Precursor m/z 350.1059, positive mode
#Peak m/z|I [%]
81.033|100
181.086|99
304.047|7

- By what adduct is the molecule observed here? [M+H]+
- Possible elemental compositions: C17H19NO5S (+0.7 ppm), C19H16N3O2P (+1.7 ppm), C12H20ClN5O3S (+3.1 ppm); 44 CHNOPSFCl formulas within 5 ppm
- Deduce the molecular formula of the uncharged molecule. C17H19NO5S
- What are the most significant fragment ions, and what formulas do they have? 181.086 C10H13O3+, 81.033 C5H5O+
- Give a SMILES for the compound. O=C1CSC(c2cc(OC)c(OC)c(OC)c2)N1Cc1ccco1
- Instrument: Orbitrap ID-X
- Energy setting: NCE 15
